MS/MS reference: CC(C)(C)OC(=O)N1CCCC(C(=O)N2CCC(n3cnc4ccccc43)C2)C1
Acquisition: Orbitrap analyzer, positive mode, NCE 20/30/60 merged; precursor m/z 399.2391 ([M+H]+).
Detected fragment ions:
ProductMz | 343.1762 | 299.1867 | 188.1179 | 165.0544 | 119.0601 | 112.0753 | 84.0803 | 70.0647
norm. int. | 0.18 | 1.00 | 0.23 | 0.07 | 0.09 | 0.11 | 0.33 | 0.12
label | C18H23N4O3+ | C17H23N4O+ | C11H14N3+ | C9H9O3+ | C7H7N2+ | C6H10NO+ | C5H10N+ | C4H8N+
